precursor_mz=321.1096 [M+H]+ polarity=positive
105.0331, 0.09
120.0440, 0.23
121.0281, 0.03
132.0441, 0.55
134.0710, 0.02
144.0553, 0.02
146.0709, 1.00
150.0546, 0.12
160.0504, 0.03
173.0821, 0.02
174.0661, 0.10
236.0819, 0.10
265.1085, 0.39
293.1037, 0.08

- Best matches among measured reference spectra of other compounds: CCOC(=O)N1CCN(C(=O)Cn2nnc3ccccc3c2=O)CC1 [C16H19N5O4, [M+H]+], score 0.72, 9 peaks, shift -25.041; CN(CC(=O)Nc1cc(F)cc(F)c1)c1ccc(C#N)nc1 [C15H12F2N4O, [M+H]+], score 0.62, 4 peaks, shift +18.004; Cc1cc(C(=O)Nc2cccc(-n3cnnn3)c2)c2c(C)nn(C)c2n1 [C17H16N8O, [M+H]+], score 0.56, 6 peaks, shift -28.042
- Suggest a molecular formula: C16H12N6O2
- Proposed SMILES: O=C(Cn1nnc2ccccc2c1=O)Nc1nc2ccccc2[nH]1
- Any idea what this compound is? N-(1H-benzimidazol-2-yl)-2-(4-oxo-1,2,3-benzotriazin-3(4H)-yl)acetamide
- Which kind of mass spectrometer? Orbitrap ID-X
- CE: NCE 20
